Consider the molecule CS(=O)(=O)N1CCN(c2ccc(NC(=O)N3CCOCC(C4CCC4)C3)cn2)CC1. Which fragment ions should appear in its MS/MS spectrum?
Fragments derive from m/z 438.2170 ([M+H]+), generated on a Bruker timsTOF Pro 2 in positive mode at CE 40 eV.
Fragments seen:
Mass: 135.0430 136.0509 156.1386 161.0585 162.0666 163.0743 189.0775 204.1009 283.0865 290.1743 438.2176
Relative: 35 236 157 26 26 23 29 92 999 26 34
Collision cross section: 211.3
